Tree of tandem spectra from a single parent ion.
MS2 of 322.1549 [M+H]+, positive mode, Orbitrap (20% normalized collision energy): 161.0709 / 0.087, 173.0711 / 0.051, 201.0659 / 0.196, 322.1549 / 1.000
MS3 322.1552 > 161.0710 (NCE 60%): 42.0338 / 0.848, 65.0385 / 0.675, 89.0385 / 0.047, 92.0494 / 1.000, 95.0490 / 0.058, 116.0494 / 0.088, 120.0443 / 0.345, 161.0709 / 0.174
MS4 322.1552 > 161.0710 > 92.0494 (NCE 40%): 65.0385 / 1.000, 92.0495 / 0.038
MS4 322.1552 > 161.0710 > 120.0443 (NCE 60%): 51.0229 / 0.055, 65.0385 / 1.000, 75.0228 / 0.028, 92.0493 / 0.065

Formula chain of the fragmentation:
C19H20N3O2+ -(C10H11NO)-> C9H9N2O+ -(C3H3NO)-> C6H6N+
C19H20N3O2+ -(C10H11NO)-> C9H9N2O+ -(C2H3N)-> C7H6NO+
Formula	C19H19N3O2
Smiles	CCc1ccccc1NC(=O)COc1nc(C)nc2ccccc12
